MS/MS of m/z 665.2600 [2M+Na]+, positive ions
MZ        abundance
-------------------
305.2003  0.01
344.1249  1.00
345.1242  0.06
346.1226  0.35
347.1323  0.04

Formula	C15H20ClN5O
Fragments	344.1249 C15H20ClN5NaO+
Instrument	Bruker timsTOF Pro 2
Collision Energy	20 eV
Ccs	257.0
